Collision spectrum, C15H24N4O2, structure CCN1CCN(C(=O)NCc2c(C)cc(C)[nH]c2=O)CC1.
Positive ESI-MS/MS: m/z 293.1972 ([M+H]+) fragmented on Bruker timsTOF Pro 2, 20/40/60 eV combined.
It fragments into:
tall [30-100%] at m/z 136.0764 / 115.1235.
medium [5-30%] at m/z 179.0824 / 108.0812 / 93.0579.
CCS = 173.4
